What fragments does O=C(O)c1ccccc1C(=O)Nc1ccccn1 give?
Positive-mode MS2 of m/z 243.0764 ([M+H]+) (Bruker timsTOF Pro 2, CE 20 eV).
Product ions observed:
78.034; 33 = C5H4N+ | 95.061; 560 = C5H7N2+ | 130.029; 20 = C8H4NO+ | 149.024; 1000 = C8H5O3+ | 225.066; 914 = C13H9N2O2+ | 243.077; 84 = C13H11N2O3+
CCS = 147.4
